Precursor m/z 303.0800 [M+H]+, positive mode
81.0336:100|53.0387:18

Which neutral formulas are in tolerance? C9H13F3N2O6 (+0.5 ppm), C15H14N2O3S (+0.7 ppm), C10H17F2O6P (-1.2 ppm), C8H14N8OS2 (-1.6 ppm), C9H15N6O2PS (+4.1 ppm); 30 CHNOPSFCl formulas within 5 ppm. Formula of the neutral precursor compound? C15H14N2O3S. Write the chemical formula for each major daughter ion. 81.0336 C5H5O+, 53.0387 C4H5+. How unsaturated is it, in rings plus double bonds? 10. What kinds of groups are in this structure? amide; methoxy; benzene ring; furan; thiazole. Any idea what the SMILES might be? COc1ccc2sc(N(Cc3ccco3)C(C)=O)nc2c1. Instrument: Orbitrap ID-X. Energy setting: NCE 60%.
